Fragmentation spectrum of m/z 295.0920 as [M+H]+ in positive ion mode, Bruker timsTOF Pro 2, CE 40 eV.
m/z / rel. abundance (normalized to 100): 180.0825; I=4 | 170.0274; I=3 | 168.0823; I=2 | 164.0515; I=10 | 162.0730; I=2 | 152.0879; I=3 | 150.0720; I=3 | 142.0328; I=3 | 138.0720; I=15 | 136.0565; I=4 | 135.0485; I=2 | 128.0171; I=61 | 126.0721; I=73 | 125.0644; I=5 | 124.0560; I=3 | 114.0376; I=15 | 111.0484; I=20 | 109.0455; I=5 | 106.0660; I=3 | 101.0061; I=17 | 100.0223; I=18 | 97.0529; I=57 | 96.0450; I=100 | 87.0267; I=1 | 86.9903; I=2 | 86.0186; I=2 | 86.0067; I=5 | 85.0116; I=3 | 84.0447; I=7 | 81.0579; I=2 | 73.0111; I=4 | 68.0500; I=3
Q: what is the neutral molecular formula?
C14H15FN2O2S
Predicted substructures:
amide, thioether, benzene ring, aryl fluoride
Connectivity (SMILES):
Cc1cc(CSCC(=O)Nc2ccc(C)c(F)c2)on1
